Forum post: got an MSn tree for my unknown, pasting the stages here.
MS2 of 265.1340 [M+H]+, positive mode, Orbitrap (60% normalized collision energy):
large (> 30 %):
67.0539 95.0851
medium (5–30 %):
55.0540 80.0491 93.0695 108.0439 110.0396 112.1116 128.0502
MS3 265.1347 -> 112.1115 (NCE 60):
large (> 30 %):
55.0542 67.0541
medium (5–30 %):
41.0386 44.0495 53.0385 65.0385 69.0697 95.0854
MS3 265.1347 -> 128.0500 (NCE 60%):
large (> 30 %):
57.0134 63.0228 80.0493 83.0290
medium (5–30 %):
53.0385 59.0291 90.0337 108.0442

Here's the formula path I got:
C14H18FN2O2+ -(C7H4FNO2)-> C7H14N+
Formula:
C14H17FN2O2
Any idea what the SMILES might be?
OC1(CNc2nc3c(F)cccc3o2)CCCCC1
